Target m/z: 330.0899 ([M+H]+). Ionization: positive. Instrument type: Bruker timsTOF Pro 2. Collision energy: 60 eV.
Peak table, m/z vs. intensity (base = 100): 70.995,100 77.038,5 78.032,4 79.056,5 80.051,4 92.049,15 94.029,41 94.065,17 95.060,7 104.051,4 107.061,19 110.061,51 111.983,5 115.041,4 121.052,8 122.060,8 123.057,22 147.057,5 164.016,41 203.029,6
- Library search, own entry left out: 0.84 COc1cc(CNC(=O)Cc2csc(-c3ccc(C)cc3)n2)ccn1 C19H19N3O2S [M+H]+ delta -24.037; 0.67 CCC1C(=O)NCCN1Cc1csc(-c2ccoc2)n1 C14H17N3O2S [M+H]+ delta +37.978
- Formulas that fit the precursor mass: C11H16ClN7OS (+0.2 ppm), C16H15N3O3S (-2.4 ppm), C11H18F3N3OS2 (-5.2 ppm); 71 CHNOPSFCl formulas within 10 ppm
- Molecular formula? C16H15N3O3S
- Note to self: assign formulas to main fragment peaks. 164.016 C8H6NOS+, 123.057 C6H7N2O+, 122.060 C7H8NO+, 110.061 C6H8NO+, 107.061 C6H7N2+, 94.065 C6H8N+, 94.029 C5H4NO+, 92.049 C6H6N+
- Compound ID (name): 2-[2-(furan-3-yl)-1,3-thiazol-4-yl]-N-[(2-methoxypyridin-4-yl)methyl]acetamide
- Resolved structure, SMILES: COc1cc(CNC(=O)Cc2csc(-c3ccoc3)n2)ccn1
